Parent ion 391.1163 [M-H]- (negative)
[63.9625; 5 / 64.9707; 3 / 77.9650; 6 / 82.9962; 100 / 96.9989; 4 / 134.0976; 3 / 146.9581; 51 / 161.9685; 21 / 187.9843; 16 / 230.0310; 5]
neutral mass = 392.1228
candidate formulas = C12H30ClN4O2PS2 (-0.1 ppm), C19H24N2O3S2 (+1.9 ppm), C13H18F2N6O6 (-5.1 ppm); 160 CHNOPSFCl formulas within 10 ppm
formula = C19H24N2O3S2
groups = amide; sulfonamide; benzene ring; piperidine; thiophene
smiles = CC(C)c1ccccc1NC(=O)C1CCCN(S(=O)(=O)c2cccs2)C1
name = N-[2-(propan-2-yl)phenyl]-1-(thiophene-2-sulfonyl)piperidine-3-carboxamide
instrument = Bruker timsTOF Pro 2
collision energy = 60 eV
ccs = 188.5
